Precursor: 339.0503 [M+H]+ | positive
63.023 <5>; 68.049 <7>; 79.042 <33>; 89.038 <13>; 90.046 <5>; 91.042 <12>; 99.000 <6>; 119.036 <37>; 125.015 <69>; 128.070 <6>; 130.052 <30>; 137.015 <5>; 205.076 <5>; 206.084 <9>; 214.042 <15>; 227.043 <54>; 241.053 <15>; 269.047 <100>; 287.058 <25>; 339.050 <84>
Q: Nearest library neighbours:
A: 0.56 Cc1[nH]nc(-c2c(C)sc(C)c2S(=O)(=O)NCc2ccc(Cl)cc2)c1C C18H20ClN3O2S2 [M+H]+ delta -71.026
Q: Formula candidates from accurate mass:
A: C9H12FN4O7P (+0.8 ppm), C16H10ClF3N2O (-1.0 ppm), C14H15ClN4S2 (+1.1 ppm), C10H20ClFO5S2 (+1.6 ppm); 58 CHNOPSFCl formulas within 5 ppm
Q: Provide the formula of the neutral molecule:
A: C16H10ClF3N2O
Q: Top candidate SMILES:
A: O=C(c1nc(Cc2ccc(Cl)cc2)n2ccccc12)C(F)(F)F
Q: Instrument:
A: Orbitrap ID-X, MSn scans merged into one pseudo-MS2
Q: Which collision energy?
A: merged NCE 20/40/45/60
